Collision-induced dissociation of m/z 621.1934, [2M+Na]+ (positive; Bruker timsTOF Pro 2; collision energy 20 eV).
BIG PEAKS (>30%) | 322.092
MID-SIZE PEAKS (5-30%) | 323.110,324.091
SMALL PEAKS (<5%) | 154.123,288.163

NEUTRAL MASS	299.1018
FORMULA	C14H13N5O3
FRAGMENTS	322.092 C14H13N5NaO3+
